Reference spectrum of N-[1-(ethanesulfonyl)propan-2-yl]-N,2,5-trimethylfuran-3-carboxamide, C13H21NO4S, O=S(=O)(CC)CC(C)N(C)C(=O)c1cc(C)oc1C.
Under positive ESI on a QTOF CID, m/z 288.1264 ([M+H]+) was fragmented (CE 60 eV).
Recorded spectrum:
pico m/z 81.034, int. 27
pico m/z 95.050, int. 9
pico m/z 123.045, int. 100
Collision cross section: 160.5
